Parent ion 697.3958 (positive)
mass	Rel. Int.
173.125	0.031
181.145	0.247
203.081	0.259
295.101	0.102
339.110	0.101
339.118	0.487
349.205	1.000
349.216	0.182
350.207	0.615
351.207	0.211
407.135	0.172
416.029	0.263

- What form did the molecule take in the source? [2M+H]+
- Empirical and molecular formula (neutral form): C21H24N4O
- What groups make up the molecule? amide; benzene ring
- Enter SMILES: CC(C)C(NC(=O)Cc1cccc2ccccc12)c1nnc2n1CCC2
- Which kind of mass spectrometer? Bruker timsTOF Pro 2
- Collision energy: 20/40/60 eV combined
- CCS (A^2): 243.7
